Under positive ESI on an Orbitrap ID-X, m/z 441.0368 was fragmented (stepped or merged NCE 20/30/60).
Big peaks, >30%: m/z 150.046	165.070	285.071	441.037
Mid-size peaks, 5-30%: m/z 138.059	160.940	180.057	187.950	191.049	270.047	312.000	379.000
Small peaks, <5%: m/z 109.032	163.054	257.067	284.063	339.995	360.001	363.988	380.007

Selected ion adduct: [M+H]+. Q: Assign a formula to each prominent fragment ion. 379.000 C15H10BrF2N4O+; 363.988 C15H9BrF2N3O+; 187.950 C6H4BrFN+; 180.057 C8H7FN3O+. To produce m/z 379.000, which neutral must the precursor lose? C2H6O2. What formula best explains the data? C17H15BrF2N4O3. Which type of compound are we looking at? Benzenoids > Benzene and substituted derivatives > Benzoic acids and derivatives. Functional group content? amide, alcohol, aniline nitrogen, benzene ring, imidazole, aryl fluoride, aryl bromide. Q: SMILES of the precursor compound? N(OCCO)C(=O)c1cc2c(ncn2C)c(F)c1Nc1ccc(Br)cc1F. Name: Binimetinib.
